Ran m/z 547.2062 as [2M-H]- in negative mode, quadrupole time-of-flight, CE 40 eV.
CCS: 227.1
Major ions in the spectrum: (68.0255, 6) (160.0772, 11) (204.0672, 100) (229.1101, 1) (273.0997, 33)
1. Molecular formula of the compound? C13H14N4O3
2. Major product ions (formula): 273.0997 C13H13N4O3-, 204.0672 C11H10NO3-, 160.0772 C10H10NO-, 68.0255 C2H2N3-
3. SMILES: c1cnnn1CCC(=O)NCc1cccc(C(=O)O)c1
